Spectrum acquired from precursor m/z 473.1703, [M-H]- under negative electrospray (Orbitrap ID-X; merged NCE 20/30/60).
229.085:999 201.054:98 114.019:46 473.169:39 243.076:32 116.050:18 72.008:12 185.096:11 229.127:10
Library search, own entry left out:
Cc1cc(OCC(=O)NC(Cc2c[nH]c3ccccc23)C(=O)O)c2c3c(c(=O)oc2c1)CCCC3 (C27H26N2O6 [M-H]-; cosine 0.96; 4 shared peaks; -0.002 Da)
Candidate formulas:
C20H35Cl2F2N2O2P (-1.2 ppm), C25H25F3N2O4 (+2.0 ppm), C27H26N2O6 (-3.2 ppm), C19H26F3N6O3P (+4.1 ppm); 139 CHNOPSFCl formulas within 5 ppm
Which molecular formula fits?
C27H26N2O6
Annotate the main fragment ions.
243.076 C13H11N2O3-; 229.085 C14H13O3-; 201.054 C12H9O3-; 114.019 C4H4NO3-
Single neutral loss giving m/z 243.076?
C14H14O3
Best-matching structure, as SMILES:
C(Oc1ccc2c3c(c(=O)oc2c1C)CCCC3)C(=O)NC(Cc1c[nH]c2ccccc12)C(=O)O
Name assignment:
EiM07-17243
